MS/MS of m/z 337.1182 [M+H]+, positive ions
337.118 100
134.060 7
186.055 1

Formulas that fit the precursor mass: C19H16N2O4 (-0.2 ppm), C11H20N4O6S (+1.7 ppm), C9H18Cl2N10 (+4.8 ppm); 39 CHNOPSFCl formulas within 5 ppm. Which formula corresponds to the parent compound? C19H16N2O4. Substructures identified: amide; benzene ring; pyridine. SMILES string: Cn1c(=O)cc(C(=O)Nc2ccc3c(c2)OCCO3)c2ccccc21. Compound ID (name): CeMMEC13. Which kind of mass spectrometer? Orbitrap ID-X. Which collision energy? NCE 20.
